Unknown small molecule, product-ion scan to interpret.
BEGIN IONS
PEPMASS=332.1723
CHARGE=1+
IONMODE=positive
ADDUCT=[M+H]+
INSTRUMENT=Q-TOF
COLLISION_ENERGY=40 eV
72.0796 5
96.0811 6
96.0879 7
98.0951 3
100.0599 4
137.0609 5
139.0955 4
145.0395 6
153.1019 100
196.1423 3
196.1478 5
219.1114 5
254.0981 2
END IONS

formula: C16H21N5O3
groups: tertiary amine, urea, piperidine, furan
smiles: CN1CCN(C2CCN(Cc3nc(-c4ccoc4)no3)CC2)C1=O
